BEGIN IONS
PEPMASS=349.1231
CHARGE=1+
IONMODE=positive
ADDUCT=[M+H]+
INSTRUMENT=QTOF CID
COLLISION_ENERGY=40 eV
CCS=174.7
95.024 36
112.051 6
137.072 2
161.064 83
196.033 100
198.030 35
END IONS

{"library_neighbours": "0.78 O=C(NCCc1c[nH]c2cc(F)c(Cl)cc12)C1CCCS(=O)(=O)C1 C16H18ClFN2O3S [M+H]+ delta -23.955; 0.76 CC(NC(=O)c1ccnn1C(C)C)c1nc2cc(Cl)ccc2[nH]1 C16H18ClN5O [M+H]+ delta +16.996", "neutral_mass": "348.1153", "formula": "C17H18ClFN4O", "name": "N-[2-(5-chloro-6-fluoro-1H-indol-3-yl)ethyl]-1-propyl-1H-pyrazole-5-carboxamide", "smiles": "c1c(F)c(Cl)cc2c(CCNC(=O)c3ccnn3CCC)c[nH]c12"}
